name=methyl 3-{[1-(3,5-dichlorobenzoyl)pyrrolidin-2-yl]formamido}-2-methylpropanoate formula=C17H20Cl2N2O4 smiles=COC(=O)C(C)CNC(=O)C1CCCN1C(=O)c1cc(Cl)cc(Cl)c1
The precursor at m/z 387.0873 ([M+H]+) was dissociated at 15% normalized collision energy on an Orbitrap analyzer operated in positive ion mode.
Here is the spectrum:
  270.009 | 999 C12H10Cl2NO2+
  242.014 | 840 C11H10Cl2NO+
  355.061 | 71 C16H17Cl2N2O3+
  387.088 | 42 C17H21Cl2N2O4+
